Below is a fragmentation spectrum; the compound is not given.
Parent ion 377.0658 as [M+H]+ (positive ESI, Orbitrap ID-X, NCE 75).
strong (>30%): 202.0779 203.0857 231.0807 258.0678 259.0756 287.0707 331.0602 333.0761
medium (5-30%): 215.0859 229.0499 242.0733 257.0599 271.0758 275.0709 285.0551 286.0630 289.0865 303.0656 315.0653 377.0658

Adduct [M+H]+ -> M = 377.0658 - 1.0073 = 376.0585 Da
Mass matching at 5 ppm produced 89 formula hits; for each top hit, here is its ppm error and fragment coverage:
C12H14FN4O7P +0.3 ppm, 100%
C21H12O7 +0.6 ppm, 100%
C13H13F5O7 +1.0 ppm, 97%
C11H10F2N6O7 +1.6 ppm, 100%
Tie-break: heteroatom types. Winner C21H12O7 (+0.6 ppm, RDBE 16); runner-up C11H10F2N6O7 needs more element kinds.
How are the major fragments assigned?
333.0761 C20H13O5+, loss of carbon dioxide (CO2)
331.0602 C20H11O5+, loss of formic acid (or H2O + CO) (CH2O2)
289.0865 C19H13O3+, loss of C2O4
287.0707 C19H11O3+, loss of C2H2O4
271.0758 C19H11O2+, loss of C2H2O5
259.0756 C18H11O2+, loss of C3H2O5
258.0678 C18H10O2+, loss of C3H3O5
Likely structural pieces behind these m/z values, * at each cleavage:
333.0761 *c1ccc2c(c1)C1(OC2=O)c2ccc(O)cc2Oc2cc(O)ccc21
331.0602 *c1ccc2c(c1)C1(OC2=O)c2ccc(O)cc2Oc2cc(O)ccc21
Compound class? Organoheterocyclic compounds > Benzopyrans > 1-benzopyrans
The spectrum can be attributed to 6-Carboxyfluorescein, C21H12O7, O=C(O)c1ccc2c(c1)C1(OC2=O)c2ccc(O)cc2Oc2cc(O)ccc21.
